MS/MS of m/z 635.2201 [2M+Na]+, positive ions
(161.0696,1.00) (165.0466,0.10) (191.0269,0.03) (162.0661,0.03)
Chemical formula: C14H18N4O2S
What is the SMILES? CCc1nc(CNC(=O)Nc2nc(C)ccc2OC)cs1
Instrument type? Bruker timsTOF Pro 2
CE: 60 eV
Collision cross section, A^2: 252.7
